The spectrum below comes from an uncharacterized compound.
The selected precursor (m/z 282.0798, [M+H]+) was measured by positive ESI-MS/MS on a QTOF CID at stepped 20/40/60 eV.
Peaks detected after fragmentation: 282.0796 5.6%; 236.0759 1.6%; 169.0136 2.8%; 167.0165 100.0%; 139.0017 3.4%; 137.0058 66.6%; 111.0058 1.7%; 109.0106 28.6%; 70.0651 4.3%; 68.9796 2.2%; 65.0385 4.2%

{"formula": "C13H15NO4S", "name": "(2R)-1-{4H,6H,7H-thieno[3,2-c]pyran-2-carbonyl}pyrrolidine-2-carboxylic acid", "smiles": "C1CCN(C(=O)c2cc3c(s2)CCOC3)C1C(=O)O"}
